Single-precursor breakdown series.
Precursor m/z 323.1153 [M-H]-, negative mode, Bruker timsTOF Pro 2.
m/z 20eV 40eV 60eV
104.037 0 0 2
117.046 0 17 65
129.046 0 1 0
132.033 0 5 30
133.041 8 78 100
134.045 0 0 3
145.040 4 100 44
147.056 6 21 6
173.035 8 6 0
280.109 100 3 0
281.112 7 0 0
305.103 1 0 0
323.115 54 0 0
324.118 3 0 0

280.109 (C16H14N3O2-) is most intense at low collision energy but is overtaken by 133.041 (C7H5N2O-) at high collision energy.
{"fragments": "280.109 C16H14N3O2-; 147.056 C8H7N2O-; 145.040 C8H5N2O-; 133.041 C7H5N2O-; 132.033 C7H4N2O-; 117.046 C7H5N2-", "formula": "C17H16N4O3", "smiles": "c1ccccc1C(NC(=O)Cn1c(=O)[nH]c2ccccc21)C(N)=O", "name": "2-[2-(2-oxo-2,3-dihydro-1H-1,3-benzodiazol-1-yl)acetamido]-2-phenylacetamide"}
